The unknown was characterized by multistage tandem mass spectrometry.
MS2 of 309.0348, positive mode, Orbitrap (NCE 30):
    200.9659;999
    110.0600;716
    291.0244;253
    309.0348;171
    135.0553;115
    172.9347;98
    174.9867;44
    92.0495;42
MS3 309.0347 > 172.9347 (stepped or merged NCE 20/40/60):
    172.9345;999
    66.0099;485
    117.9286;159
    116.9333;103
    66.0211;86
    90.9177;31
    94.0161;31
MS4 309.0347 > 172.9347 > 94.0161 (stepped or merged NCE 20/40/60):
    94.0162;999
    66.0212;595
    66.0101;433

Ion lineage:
C12H14BrN4O+ -(C8H12N2)-> C4H2BrN2O+
What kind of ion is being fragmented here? [M+H]+. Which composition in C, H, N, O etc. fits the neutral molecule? C12H13BrN4O. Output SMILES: CCn1ncc(Br)c1C(=O)NCc1ccccn1.
